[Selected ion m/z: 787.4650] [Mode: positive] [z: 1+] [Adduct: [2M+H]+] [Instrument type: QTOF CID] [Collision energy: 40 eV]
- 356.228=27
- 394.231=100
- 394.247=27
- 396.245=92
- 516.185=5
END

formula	C21H27N7O
precursor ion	C42H55N14O2+
